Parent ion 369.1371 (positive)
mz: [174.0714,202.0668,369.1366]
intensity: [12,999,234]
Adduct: [M+H]+
Neutral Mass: 368.1285
Candidate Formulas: C14H26ClF4O2P (+0.9 ppm), C19H17FN4O3 (+3.7 ppm), C11H16F4N8O2 (-9.3 ppm); 102 CHNOPSFCl formulas within 10 ppm
Formula: C19H17FN4O3
Precursor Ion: C19H18FN4O3+
Fragments: 202.0668 C12H9FNO+
Rdbe: 13
Smiles: Cc1n[nH]c(=O)c(C(=O)NCc2cccnc2Oc2cccc(F)c2)c1C
Instrument: Bruker timsTOF Pro 2
Collision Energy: 20 eV
Ccs: 187.5
